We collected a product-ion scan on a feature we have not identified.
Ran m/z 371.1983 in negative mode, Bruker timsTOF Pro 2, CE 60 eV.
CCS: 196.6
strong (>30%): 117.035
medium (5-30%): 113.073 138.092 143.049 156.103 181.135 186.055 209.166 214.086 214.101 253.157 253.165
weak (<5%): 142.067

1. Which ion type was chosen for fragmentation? [M-H]-
2. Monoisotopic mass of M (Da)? 372.2049
3. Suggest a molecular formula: C21H28N2O4
4. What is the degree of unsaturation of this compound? 9
5. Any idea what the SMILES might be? O=C(O)CCC1CCCN(C(=O)C2CCCN2C(=O)Cc2ccccc2)C1
